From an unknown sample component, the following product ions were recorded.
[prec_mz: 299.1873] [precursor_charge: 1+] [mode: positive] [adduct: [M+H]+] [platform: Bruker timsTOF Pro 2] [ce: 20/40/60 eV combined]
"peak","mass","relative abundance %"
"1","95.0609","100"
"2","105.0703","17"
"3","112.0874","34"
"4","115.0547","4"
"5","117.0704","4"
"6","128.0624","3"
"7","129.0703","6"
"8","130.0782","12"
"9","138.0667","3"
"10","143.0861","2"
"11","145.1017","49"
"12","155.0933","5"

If [M+H]+ is correct, the neutral compound is 299.1873 - 1.0073 = 298.1800 Da.
17 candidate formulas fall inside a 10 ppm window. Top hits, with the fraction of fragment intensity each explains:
C14H23FN4O2 -1.6 ppm, 95%
C17H22N4O +2.2 ppm, 100%
C10H19FN10 +7.4 ppm, 97%
Taking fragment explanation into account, C17H22N4O ranks highest (+2.2 ppm; RDBE 9).
Peak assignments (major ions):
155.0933 C6H11N4O+, loss of C11H12
145.1017 C11H13+, loss of C6H10N4O
130.0782 C10H10+, loss of C7H13N4O
129.0703 C10H9+, loss of C7H14N4O
117.0704 C9H9+, loss of C8H14N4O
115.0547 C9H7+, loss of C8H16N4O
112.0874 C5H10N3+, loss of C12H13NO
105.0703 C8H9+, loss of C9H14N4O
95.0609 C5H7N2+, loss of C12H16N2O
For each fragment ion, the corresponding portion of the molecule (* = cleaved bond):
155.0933 *NC(=O)NCc1cn(C)cn1
145.1017 *C1c2cc(C)ccc2CC1C
112.0874 *NCc1cn(C)cn1
105.0703 *Cc1ccc(C)cc1*
So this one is rac-3-[(1R,2S)-2,6-dimethyl-2,3-dihydro-1H-inden-1-yl]-1-[(1-methyl-1H-imidazol-4-yl)methyl]urea, C17H22N4O, with SMILES Cc1ccc2c(c1)C(NC(=O)NCc1cn(C)cn1)C(C)C2.
